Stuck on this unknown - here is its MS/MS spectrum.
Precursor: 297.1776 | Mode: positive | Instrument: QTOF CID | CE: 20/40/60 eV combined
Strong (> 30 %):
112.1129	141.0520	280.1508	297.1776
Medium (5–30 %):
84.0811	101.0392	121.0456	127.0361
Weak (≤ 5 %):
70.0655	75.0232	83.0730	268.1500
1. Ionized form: [M+H]+
2. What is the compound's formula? C16H22F2N2O
3. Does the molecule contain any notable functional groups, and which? amide, primary amine, benzene ring, piperidine, aryl fluoride
4. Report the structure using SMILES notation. NC(C)C1CCCN(C(=O)CCc2cc(F)ccc2F)C1
